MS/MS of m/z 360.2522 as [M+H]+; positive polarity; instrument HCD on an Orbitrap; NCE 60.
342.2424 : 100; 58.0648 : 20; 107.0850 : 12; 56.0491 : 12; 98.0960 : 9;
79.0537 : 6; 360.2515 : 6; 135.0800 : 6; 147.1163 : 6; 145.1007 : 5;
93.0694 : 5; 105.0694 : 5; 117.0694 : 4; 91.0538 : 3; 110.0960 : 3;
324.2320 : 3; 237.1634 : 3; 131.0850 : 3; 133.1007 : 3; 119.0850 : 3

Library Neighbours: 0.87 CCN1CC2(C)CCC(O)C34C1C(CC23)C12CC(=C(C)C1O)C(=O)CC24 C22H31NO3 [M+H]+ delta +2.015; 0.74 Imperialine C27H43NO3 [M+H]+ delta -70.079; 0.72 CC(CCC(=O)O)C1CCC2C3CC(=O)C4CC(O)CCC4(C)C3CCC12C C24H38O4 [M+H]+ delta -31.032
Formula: C22H33NO3
Fragments: 342.2424 C22H32NO2+, 107.0850 C8H11+, 58.0648 C3H8N+
Groups: alcohol, tertiary amine, piperidine
Smiles: C=C1C2CC3(C1O)C1CC4C5(C)CCC(O)C4(C1N(CC)C5)C3CC2O
Name: 12-epi-Napelline
Reported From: Aconitum karakolicum, Aconitum napellus, Aconitum soongoricum, among others
